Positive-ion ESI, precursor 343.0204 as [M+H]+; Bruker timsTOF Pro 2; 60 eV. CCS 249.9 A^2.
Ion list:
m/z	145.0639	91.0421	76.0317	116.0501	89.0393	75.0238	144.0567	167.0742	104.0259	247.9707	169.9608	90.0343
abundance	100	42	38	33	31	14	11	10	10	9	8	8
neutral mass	342.0116
precursor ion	C15H12BrN4O+
fragments	144.0567 C8H6N3+, 91.0421 C6H5N+, 89.0393 C7H5+, 76.0317 C6H4+, 75.0238 C6H3+
formula	C15H11BrN4O
rdbe	12
groups	amide, benzene ring, aryl bromide
name	N-(2-bromophenyl)-3-(1H-1,2,3-triazol-1-yl)benzamide
smiles	O=C(Nc1ccccc1Br)c1cccc(-n2ccnn2)c1
